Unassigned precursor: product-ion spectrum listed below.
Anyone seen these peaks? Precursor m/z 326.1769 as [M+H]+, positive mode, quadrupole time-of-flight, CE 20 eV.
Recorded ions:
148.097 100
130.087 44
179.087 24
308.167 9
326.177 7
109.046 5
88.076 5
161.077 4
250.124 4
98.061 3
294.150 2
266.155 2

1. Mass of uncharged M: 325.1689
2. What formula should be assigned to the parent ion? C17H25FNO4+
3. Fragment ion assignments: 308.167 C17H23FNO3+; 179.087 C11H12FO+; 148.097 C6H14NO3+; 130.087 C6H12NO2+; 109.046 C7H6F+
4. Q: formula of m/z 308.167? C17H23FNO3+
5. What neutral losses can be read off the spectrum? H2O (water) to 308.167
6. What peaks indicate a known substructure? 109.046 = fluorobenzyl
7. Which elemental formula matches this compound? C17H24FNO4
8. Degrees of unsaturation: 6
9. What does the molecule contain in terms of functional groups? ester; amide; alcohol; methoxy; benzene ring; aryl fluoride
10. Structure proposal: COC(=O)C(C(C)O)N(C)C(=O)CC(C)Cc1cccc(F)c1
